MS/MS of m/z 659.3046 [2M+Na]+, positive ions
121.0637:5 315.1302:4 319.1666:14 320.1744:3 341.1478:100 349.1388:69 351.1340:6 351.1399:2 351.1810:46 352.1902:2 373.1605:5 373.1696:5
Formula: C17H22N2O4
Marker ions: 121.0637 = methoxybenzyl
Structure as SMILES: C=CC(O)C(=O)N1CCCN(Cc2ccc(OC)cc2)C(=O)C1
Known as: 4-(2-hydroxybut-3-enoyl)-1-[(4-methoxyphenyl)methyl]-1,4-diazepan-2-one
Which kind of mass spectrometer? Bruker timsTOF Pro 2
Energy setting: 20 eV
CCS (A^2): 246.7
